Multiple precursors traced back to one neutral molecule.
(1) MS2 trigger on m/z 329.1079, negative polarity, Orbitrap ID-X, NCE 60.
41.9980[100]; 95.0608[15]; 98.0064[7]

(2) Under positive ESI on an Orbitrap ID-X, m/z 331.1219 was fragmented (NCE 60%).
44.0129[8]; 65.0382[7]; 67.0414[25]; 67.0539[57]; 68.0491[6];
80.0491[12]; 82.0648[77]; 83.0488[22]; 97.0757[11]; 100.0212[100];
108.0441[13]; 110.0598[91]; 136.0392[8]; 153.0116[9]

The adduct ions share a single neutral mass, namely 330.1152 from 329.1079 as [M-H]-, 330.1146 from 331.1219 as [M+H]+.
{"formula": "C16H18N4O2S", "fragments": "from the [M+H]+ precursor, 110.0598 C6H8NO+; 100.0212 C4H6NS+; 83.0488 C5H7O+; 82.0648 C5H8N+; 67.0539 C5H7+", "smiles": "Cc1cc(C)n(C(CNC(=O)Nc2cccs2)c2ccco2)n1"}
